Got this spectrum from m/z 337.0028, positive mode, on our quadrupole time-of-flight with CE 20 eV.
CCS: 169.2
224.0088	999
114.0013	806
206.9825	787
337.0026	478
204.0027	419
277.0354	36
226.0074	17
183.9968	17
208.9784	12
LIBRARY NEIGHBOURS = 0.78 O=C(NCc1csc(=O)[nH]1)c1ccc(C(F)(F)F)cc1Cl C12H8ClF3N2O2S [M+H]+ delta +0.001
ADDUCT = [M+H]+
NEUTRAL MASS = 335.9947
FORMULA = C12H8ClF3N2O2S
RDBE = 8
NAME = 4-chloro-N-[(2-oxo-2,3-dihydro-1,3-thiazol-4-yl)methyl]-2-(trifluoromethyl)benzamide
SMILES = O=C(NCc1csc(=O)[nH]1)c1ccc(Cl)cc1C(F)(F)F
